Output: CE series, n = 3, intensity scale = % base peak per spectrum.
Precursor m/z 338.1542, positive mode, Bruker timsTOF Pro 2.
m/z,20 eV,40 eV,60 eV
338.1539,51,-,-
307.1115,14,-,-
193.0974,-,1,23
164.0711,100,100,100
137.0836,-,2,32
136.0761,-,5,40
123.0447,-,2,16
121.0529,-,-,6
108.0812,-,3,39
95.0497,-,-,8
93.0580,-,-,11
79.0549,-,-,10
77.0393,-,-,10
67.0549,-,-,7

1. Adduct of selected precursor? [M+H]+
2. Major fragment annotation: 307.1115 C15H19N2O3S+, 193.0974 C10H13N2O2+, 164.0711 C9H10NO2+, 137.0836 C8H11NO+, 136.0761 C8H10NO+, 108.0812 C7H10N+, 93.0580 C6H7N+
3. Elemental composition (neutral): C16H23N3O3S
4. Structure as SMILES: CCc1cc(C(=O)N(CC(=O)NC)CC2CSC2)cn(C)c1=O
